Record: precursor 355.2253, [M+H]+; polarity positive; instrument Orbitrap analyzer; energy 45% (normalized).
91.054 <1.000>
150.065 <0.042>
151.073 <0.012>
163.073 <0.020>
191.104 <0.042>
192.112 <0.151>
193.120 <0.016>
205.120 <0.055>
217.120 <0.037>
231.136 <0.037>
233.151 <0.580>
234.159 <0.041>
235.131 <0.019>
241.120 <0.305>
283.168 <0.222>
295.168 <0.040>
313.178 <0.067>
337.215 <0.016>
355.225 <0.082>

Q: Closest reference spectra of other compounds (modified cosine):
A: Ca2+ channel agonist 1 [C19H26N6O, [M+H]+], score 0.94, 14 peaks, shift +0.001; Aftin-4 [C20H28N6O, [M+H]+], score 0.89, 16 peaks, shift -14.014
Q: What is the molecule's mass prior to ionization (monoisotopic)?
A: 354.2168
Q: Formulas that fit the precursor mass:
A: C19H26N6O (+3.4 ppm), C21H32F2S (-3.5 ppm), C23H30O3 (-4.2 ppm), C14H32FN4O3P (-4.5 ppm); 18 CHNOPSFCl formulas within 5 ppm
Q: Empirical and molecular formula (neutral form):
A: C19H26N6O
Q: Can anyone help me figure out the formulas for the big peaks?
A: 313.178 C16H21N6O+, 283.168 C15H19N6+, 241.120 C12H13N6+, 233.151 C11H17N6+, 91.054 C7H7+
Q: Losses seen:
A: C3H6 (propene) to 313.178
Q: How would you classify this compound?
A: Organoheterocyclic compounds > Imidazopyrimidines > Purines and purine derivatives
Q: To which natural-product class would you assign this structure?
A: Alkaloids; Pseudoalkaloids
Q: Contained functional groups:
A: alcohol; benzene ring; imidazole; pyrimidine
Q: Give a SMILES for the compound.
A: CCC(CO)Nc1nc(NCc2ccccc2)c2ncn(C(C)C)c2n1
Q: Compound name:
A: roscovitine
Q: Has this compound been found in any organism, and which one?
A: Ophioparma ventosa
